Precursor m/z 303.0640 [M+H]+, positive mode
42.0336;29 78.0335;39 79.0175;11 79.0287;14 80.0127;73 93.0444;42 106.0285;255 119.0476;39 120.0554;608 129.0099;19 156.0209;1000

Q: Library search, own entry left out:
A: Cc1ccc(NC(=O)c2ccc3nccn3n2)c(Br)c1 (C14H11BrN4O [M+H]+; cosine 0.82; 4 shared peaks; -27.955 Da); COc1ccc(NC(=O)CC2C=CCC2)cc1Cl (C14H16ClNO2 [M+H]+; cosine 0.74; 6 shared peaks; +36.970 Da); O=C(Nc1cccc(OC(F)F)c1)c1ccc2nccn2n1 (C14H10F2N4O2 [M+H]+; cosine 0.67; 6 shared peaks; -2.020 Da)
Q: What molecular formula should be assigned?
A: C14H11ClN4O2
Q: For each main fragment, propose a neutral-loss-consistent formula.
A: 156.0209 C7H7ClNO+, 120.0554 C6H6N3+, 119.0476 C6H5N3+, 106.0285 C6H4NO+
Q: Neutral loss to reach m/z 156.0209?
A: C7H5N3O
Q: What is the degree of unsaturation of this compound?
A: 11
Q: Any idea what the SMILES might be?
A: COc1ccc(NC(=O)c2ccc3nccn3n2)cc1Cl
Q: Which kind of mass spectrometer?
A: Orbitrap ID-X
Q: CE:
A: NCE 60
